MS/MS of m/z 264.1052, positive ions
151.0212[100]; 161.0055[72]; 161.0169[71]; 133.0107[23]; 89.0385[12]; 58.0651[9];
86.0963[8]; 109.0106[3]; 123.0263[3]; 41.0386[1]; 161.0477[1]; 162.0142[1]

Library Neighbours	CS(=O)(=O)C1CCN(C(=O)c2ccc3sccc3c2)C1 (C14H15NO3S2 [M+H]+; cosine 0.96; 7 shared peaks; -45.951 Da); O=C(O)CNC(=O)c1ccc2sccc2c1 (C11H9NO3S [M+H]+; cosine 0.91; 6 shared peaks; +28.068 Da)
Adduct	[M+H]+
Neutral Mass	263.0980
Formula	C14H17NO2S
Precursor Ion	C14H18NO2S+
Fragments	161.0055 C9H5OS+; 133.0107 C8H5S+; 86.0963 C5H12N+; 58.0651 C3H8N+
Smiles	CCN(CC(C)O)C(=O)c1ccc2sccc2c1
Instrument	Orbitrap ID-X
Collision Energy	NCE 60
